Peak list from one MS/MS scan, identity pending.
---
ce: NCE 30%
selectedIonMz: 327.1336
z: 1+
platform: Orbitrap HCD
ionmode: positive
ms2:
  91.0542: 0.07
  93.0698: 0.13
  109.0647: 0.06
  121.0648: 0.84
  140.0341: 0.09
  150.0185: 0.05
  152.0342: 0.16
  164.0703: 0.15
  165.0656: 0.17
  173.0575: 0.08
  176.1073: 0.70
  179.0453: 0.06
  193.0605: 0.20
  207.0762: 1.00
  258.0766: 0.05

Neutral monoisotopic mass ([M+H]+): 327.1336 - 1.0073 = 326.1263 Da
Within 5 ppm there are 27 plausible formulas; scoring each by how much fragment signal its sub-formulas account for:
C18H18N2O4 -1.0 ppm, 98%
C12H19N6O3P +2.1 ppm, 96%
C11H15FN8O3 +3.7 ppm, 96%
C15H19FN2O5 -4.5 ppm, 98%
Rather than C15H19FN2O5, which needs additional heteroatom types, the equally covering C18H18N2O4 is selected (-1.0 ppm, RDBE 11).
Assigned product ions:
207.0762 C10H11N2O3+, loss of C8H8O
193.0605 C9H9N2O3+, loss of C9H10O
176.1073 C11H14NO+, loss of C7H5NO3
165.0656 C8H9N2O2+, loss of C10H10O2
164.0703 C9H10NO2+, loss of C9H9NO2
152.0342 C7H6NO3+, loss of C11H13NO
121.0648 C8H9O+, loss of C10H10N2O3
Possible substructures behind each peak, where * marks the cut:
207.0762 *N(C(=O)c1cncc(C(=O)O)c1)C1CC1
176.1073 *N(Cc1ccccc1OC)C1CC1
164.0703 *C(=O)N(*)Cc1ccccc1OC
152.0342 *C(=O)c1cncc(C(=O)O)c1
Structure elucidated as O=C(O)c1cncc(C(=O)N(Cc2ccccc2OC)C2CC2)c1; its formula is C18H18N2O4.
